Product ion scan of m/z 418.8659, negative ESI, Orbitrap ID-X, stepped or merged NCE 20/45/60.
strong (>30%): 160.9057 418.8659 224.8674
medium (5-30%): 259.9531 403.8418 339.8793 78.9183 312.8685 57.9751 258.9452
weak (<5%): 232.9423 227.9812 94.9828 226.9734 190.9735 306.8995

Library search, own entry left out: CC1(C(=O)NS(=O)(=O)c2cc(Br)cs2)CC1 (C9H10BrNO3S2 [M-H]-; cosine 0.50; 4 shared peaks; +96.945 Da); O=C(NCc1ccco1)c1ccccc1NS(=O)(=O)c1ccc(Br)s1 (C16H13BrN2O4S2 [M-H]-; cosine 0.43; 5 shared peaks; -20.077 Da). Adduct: [M-H]-. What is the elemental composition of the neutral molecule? C12H9BrN2O2S4. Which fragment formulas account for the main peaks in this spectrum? 403.8418 C11H5BrN2O2S4-, 224.8674 C4H2BrO2S2-, 160.9057 C4H2BrS-, 78.9183 Br-. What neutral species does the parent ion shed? CH3 (a methyl radical) to 403.8418. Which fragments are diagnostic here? 78.9183 = bromide. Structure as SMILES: s1c(SC)nc2ccc(NS(=O)(=O)c3ccc(Br)s3)cc12. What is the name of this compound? Cyto6H6.
